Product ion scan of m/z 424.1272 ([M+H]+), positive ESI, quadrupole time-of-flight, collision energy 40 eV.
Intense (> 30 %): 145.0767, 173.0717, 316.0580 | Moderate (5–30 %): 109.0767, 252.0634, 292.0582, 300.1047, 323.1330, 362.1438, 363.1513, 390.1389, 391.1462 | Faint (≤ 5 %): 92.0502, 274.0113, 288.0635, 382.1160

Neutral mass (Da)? 423.1188
Formula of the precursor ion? C21H22N5OS2+
What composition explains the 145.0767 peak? C9H9N2+
Formula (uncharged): C21H21N5OS2
From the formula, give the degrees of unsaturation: 14
Please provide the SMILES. n1c(CSc2nc(N)c3c4c(sc3n2)CC(C)CC4)cc(=O)n2c(C)cccc12
